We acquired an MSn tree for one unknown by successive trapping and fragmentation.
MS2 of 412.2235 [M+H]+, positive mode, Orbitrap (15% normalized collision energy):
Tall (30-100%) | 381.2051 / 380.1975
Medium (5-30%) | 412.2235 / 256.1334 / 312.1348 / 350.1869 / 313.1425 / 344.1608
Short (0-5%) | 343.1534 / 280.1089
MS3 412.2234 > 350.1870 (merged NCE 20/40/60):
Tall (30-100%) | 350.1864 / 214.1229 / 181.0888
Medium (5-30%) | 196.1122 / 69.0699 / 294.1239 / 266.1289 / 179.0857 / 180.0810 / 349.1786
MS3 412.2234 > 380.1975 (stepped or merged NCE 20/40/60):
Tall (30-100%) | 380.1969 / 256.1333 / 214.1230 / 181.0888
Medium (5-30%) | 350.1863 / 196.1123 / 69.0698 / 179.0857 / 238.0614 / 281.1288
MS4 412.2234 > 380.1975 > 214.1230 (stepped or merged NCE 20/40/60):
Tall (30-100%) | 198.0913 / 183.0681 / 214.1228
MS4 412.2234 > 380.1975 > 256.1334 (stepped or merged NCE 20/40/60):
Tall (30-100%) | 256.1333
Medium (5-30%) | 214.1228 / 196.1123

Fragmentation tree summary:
C23H30N3O4+ -(C2H6O2)-> C21H24N3O2+
C23H30N3O4+ -(CH4O)-> C22H26N3O3+ -(C8H10N2O2)-> C14H16NO+
C23H30N3O4+ -(CH4O)-> C22H26N3O3+ -(C6H8N2O)-> C16H18NO2+
Q: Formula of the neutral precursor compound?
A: C23H29N3O4
Q: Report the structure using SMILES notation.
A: C=CC(C)(C)C12C=C(OC)C(=O)N3C(C(C)C)C(=O)NC31N(OC)c1ccccc12
